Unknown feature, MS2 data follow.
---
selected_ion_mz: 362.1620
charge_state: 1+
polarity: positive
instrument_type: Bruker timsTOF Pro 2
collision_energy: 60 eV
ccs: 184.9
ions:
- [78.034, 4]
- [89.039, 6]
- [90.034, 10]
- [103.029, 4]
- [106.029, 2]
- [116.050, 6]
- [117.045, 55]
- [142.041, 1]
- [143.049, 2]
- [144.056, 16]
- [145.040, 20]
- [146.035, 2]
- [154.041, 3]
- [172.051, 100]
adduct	[M+H]+
formula	C20H19N5O2
smiles	Cc1ccc(N2CCC(NC(=O)c3cccnc3-n3cccn3)C2=O)cc1
